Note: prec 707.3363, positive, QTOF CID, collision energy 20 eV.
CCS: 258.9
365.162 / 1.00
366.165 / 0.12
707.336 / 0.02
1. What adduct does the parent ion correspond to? [2M+Na]+
2. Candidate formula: C15H26N4O3S
